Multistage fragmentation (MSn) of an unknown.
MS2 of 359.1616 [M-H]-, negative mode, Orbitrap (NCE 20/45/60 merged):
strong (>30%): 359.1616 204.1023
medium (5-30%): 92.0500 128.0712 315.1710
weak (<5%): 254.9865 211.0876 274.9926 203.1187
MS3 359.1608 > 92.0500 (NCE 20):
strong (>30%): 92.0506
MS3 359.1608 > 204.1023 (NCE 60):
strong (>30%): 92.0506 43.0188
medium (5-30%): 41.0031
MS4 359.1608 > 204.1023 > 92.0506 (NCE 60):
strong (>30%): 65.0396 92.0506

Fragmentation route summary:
C19H23N2O5- -(C13H17NO5)-> C6H6N-
C19H23N2O5- -(C7H9NO3)-> C12H14NO2- -(C6H8O2)-> C6H6N-
Formula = C19H24N2O5
Smiles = O=C(O)C1CCN(C(=O)c2ccc(NC(=O)C3CCCOC3)cc2)CC1
